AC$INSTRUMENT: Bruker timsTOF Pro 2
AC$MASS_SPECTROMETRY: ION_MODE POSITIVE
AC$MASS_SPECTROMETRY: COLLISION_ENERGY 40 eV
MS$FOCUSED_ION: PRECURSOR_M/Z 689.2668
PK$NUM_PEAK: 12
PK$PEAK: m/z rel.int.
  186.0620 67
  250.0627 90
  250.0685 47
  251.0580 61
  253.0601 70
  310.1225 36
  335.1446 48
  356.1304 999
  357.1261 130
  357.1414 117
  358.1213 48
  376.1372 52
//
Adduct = [2M+Na]+
Formula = C18H23NO3S
Smiles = C1(CN(C)C(=O)C2CC23CCc2ccccc23)CCS(=O)(=O)C1
